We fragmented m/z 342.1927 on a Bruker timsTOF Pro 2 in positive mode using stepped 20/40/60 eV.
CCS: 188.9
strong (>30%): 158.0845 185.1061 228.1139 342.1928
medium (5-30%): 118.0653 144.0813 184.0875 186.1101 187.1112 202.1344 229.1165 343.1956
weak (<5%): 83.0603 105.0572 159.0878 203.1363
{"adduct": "[M+H]+", "precursor_ion": "C18H24N5O2+", "formula": "C18H23N5O2", "smiles": "Cc1nccn1-c1ccc(C(C)NC(=O)NC2CCN(C)C2=O)cc1"}
